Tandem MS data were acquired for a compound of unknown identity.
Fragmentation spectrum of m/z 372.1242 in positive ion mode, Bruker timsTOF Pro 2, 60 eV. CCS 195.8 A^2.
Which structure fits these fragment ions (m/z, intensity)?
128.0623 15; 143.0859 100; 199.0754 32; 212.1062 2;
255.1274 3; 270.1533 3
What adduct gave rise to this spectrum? [M+Na]+
Major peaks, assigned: 199.0754 C13H11O2+; 143.0859 C11H11+; 128.0623 C10H8+
Interpret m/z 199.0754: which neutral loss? C5H12NNaO2S
Deduce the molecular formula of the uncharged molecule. C18H23NO4S
What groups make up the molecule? amide, sulfone, benzene ring, furan
Elucidated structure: CCc1ccc(-c2ccc(C(=O)N(C)C(C)CS(C)(=O)=O)o2)cc1
